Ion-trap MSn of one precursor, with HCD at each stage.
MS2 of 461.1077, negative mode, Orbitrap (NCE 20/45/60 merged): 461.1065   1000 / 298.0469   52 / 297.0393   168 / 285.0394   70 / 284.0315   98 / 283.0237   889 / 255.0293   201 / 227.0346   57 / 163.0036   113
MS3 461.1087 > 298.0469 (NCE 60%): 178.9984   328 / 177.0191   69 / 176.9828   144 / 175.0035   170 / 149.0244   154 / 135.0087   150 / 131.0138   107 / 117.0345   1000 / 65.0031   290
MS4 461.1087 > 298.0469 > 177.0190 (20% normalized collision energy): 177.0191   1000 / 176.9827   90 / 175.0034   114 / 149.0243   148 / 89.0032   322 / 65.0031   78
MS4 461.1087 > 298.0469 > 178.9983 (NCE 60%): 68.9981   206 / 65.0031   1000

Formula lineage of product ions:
C22H21O11- -(C6H11O5)-> C16H10O6- -(C7H5O2)-> C9H5O4-
Adduct: [M-H]-
Formula: C22H22O11
Np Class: Shikimates and Phenylpropanoids; Flavonoids; Flavones
Smiles: COc1c(OC2OC(CO)C(O)C(O)C2O)cc2oc(-c3ccc(O)cc3)cc(=O)c2c1O
Name: Homoplantaginin
Reported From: Salvia rosmarinus, Scutellaria albida, Salvia officinalis, Eriocaulon buergerianum and others
